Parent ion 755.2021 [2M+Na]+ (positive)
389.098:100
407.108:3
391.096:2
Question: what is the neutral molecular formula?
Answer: C17H22N2O3S2
Question: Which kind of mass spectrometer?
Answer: Bruker timsTOF Pro 2
Question: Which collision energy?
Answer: 40 eV
Question: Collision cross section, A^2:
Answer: 248.4
